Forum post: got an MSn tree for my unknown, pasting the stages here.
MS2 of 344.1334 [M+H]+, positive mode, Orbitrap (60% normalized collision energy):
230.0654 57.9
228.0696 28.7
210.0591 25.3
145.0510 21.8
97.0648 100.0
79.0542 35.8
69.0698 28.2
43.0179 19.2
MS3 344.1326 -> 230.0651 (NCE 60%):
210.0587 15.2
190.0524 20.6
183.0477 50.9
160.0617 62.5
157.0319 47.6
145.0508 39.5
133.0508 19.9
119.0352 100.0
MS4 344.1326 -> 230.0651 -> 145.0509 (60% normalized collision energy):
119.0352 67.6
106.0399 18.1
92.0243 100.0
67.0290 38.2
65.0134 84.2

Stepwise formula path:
C14H17F3N5O2+ -(C6H10O2)-> C8H7F3N5+ -(CH2F3N)-> C7H5N4+
1. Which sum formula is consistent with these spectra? C14H16F3N5O2
2. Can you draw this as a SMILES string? FC(F)(F)c1nc(N2CCOC3(CCCOC3)C2)c2[nH]cnc2n1
